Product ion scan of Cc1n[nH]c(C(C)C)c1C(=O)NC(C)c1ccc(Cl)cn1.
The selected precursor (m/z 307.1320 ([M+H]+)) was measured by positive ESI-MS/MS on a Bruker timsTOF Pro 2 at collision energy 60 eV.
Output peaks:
- above 30% of base peak: 83.061 95.061 109.040 123.056 135.056 136.063 140.027 151.087
CCS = 178.4
